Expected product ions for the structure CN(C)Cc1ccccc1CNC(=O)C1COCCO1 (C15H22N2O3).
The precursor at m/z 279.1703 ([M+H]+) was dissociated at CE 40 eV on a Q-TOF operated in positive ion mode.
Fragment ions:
m/z (Th);Height
77.0390;2
84.0810;5
87.0444;52
91.0548;8
93.0701;14
105.0702;20
118.0656;5
120.0812;100
146.0605;8
148.1123;5
155.1183;5
234.1139;2
